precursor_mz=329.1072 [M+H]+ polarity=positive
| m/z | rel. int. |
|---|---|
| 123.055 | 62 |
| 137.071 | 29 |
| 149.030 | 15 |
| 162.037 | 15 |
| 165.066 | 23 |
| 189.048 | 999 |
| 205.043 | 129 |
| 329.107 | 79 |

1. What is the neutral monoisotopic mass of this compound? 328.0994
2. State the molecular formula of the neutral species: C16H16N4O2S
3. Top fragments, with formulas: 205.043 C10H9N2OS+; 189.048 C10H9N2S+; 123.055 C6H7N2O+
4. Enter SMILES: CCn1nccc1C(=O)OC1CN(c2nc3ccccc3s2)C1
5. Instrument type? Orbitrap ID-X
6. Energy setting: 30% (normalized)
